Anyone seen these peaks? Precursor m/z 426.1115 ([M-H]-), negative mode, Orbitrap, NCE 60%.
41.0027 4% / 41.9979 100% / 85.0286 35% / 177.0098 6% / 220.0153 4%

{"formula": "C23H22ClNO5", "fragments": "41.9979 CNO-, 41.0027 C2HO-", "diagnostic_ions": "41.9979 = cyanate", "smiles": "c1cc(-c2ccc(C(=O)NCCc3ccc(OC(C)(C)C(=O)O)cc3)o2)ccc1Cl"}
